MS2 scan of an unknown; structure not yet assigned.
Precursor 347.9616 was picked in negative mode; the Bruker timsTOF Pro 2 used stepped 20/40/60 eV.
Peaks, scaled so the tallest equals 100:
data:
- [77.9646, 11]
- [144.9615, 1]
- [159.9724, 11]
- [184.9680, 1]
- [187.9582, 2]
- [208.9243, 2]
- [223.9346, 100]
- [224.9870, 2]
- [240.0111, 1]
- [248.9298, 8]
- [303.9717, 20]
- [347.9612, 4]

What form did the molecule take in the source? [M-H]-. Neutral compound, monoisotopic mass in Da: 348.9691. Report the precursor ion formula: C11H8Cl2N3O4S-. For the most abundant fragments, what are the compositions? 303.9717 C10H8Cl2N3O2S-, 223.9346 C6H4Cl2NO2S-, 77.9646 NO2S-. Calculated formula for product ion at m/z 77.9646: NO2S-. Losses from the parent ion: CO2 (carbon dioxide) to 303.9717. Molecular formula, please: C11H9Cl2N3O4S. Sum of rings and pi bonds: 8. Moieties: carboxylic acid; aniline nitrogen; sulfonamide; benzene ring; pyrazole; aryl chloride. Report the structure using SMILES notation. Cn1nc(NS(=O)(=O)c2cccc(Cl)c2Cl)cc1C(=O)O. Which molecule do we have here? 3-(2,3-dichlorobenzenesulfonamido)-1-methyl-1H-pyrazole-5-carboxylic acid.
